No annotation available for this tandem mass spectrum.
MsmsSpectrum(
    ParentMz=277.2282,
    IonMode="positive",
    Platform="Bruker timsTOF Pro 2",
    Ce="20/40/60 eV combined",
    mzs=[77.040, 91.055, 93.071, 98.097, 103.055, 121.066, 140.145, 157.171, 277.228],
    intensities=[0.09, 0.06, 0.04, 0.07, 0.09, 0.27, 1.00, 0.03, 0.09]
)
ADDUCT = [M+H]+
FRAGMENTS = 140.145 C9H18N+, 121.066 C8H9O+, 103.055 C8H7+, 98.097 C6H12N+, 93.071 C7H9+, 91.055 C7H7+, 77.040 C6H5+
FORMULA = C17H28N2O
SMILES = CCCN1CCC(CNC(C)c2cccc(O)c2)CC1
